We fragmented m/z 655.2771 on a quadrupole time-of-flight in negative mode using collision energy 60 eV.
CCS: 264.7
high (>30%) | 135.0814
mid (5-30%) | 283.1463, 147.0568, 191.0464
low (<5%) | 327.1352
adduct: [2M-H]-
formula: C18H20N2O4
fragments: 283.1463 C17H19N2O2-, 191.0464 C9H7N2O3-, 147.0568 C8H7N2O-, 135.0814 C9H11O-
rdbe: 10
groups: carboxylic acid, amide, benzene ring, pyridine
smiles: CC(C)c1ccccc1OCCNC(=O)c1ccc(C(=O)O)nc1
